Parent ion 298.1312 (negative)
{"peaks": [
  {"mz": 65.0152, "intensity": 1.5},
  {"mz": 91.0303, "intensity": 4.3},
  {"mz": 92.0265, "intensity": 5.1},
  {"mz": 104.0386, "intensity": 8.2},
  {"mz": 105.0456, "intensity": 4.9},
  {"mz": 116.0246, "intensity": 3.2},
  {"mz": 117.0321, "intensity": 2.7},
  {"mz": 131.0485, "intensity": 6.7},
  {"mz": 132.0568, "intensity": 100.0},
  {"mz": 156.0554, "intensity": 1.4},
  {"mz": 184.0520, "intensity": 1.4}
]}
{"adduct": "[M-H]-", "candidate_formulas": "C15H17N5O2 (+0.8 ppm), C12H21ClF3N3 (+2.9 ppm), C10H17F4N5O (+5.2 ppm), C8H22N5O5P (+8.8 ppm), C11H23ClFN3O3 (-9.1 ppm); 25 CHNOPSFCl formulas within 10 ppm", "formula": "C15H17N5O2", "rdbe": "10", "groups": "nitrile; pyridine", "smiles": "Cc1cc(NCC2CCOC2c2nc(C)no2)c(C#N)cn1", "instrument": "Bruker timsTOF Pro 2", "collision_energy": "60 eV", "ccs": "171.2"}
